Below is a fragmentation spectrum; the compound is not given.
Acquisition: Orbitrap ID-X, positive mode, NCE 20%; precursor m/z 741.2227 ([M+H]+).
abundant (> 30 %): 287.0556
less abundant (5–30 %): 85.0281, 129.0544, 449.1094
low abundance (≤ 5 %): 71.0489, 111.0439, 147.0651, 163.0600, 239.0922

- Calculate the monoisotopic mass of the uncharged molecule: 740.2164
- Annotated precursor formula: C33H41O19+
- Major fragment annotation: 449.1094 C21H21O11+; 287.0556 C15H11O6+; 129.0544 C6H9O3+; 85.0281 C4H5O2+
- Fragment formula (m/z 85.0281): C4H5O2+
- Name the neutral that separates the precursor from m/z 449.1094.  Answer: C12H20O8
- What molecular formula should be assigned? C33H40O19
- RDBE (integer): 14
- What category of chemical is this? Phenylpropanoids and polyketides > Flavonoids > Flavonoid glycosides
- Metabolite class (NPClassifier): Shikimates and Phenylpropanoids > Flavonoids
- Identify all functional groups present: phenol, alcohol, glycoside, benzene ring
- Connectivity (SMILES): CC1OC(OCC2OC(Oc3c(-c4ccc(O)cc4)oc4cc(O)cc(O)c4c3=O)C(OC3OC(C)C(O)C(O)C3O)C(O)C2O)C(O)C(O)C1O
- Give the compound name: Clitorin
